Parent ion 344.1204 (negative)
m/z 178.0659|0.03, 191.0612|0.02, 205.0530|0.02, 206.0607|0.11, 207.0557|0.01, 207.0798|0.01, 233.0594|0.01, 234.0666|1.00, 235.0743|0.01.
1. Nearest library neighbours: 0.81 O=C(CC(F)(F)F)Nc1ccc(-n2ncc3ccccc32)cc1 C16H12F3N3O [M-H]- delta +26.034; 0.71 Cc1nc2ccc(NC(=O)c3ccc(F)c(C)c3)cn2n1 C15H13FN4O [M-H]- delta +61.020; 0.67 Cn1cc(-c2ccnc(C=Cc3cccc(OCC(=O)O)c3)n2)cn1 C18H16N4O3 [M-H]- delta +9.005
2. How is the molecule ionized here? [M-H]-
3. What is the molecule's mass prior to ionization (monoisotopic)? 345.1277
4. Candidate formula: C21H16FN3O
5. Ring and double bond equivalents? 15
6. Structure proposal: Fc1ccc(COc2cccc(-c3[nH]ncc3-c3ccncc3)c2)cc1
7. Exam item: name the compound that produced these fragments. LolCDE-IN-1
8. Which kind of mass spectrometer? Orbitrap ID-X
9. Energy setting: 60% (normalized)
